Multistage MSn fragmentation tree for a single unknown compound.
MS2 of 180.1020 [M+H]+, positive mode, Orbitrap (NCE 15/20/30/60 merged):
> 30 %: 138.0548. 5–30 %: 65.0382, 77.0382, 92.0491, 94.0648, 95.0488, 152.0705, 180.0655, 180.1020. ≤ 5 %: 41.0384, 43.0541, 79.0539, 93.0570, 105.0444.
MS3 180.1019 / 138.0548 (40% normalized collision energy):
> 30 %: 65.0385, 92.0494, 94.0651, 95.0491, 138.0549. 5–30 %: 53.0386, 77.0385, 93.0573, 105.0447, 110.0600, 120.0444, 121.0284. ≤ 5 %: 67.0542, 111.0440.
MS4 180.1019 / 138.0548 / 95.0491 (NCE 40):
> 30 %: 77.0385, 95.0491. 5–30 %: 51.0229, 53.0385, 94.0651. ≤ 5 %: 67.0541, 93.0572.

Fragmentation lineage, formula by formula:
C10H14NO2+, minus C3H6 gives C7H8NO2+, minus CHNO gives C6H7O+
State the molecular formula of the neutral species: C10H13NO2. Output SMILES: CC(C)Nc1cccc(C(=O)O)c1. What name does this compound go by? 3-[(propan-2-yl)amino]benzoic acid.
